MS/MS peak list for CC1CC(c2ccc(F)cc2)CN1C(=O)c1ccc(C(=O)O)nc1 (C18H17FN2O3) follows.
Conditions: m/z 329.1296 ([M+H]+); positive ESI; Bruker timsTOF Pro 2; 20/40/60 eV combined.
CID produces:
BIG PEAKS (30-100%) | 109.0457, 135.0613, 163.0923, 206.0985, 283.1246, 311.1196, 329.1302
MID-SIZE PEAKS (5-30%) | 123.0615, 146.0408, 148.0689, 164.0516, 301.1356
